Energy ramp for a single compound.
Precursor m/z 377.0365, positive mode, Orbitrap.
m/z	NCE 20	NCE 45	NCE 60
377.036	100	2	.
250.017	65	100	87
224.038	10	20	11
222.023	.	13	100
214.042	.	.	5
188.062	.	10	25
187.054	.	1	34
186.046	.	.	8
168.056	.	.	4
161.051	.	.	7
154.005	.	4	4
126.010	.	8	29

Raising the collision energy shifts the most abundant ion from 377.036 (C17H12Cl2FN4O+) to 222.023 (C10H6ClFN3+).
State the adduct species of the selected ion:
[M+H]+
Identify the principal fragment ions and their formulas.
250.017 C11H6ClFN3O+, 224.038 C10H8ClFN3+, 222.023 C10H6ClFN3+, 188.062 C10H7FN3+, 126.010 C6H5ClN+
Based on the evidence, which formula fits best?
C17H11Cl2FN4O
Identify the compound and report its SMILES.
c1cccc(Cl)c1NC(=O)c1ccc(Nc2nc(Cl)ncc2F)cc1
